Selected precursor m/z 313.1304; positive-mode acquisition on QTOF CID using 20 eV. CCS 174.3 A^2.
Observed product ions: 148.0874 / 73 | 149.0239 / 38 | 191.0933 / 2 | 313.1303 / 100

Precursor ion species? [M+H]+. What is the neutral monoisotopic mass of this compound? 312.1222. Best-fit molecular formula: C16H16N4O3. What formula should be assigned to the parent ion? C16H17N4O3+. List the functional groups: amide; benzene ring; pyrrolidine. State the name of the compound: 6-[1-(1,3-dioxaindane-5-carbonyl)pyrrolidin-2-yl]pyridazin-3-amine. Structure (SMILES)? Nc1ccc(C2CCCN2C(=O)c2ccc3c(c2)OCO3)nn1.
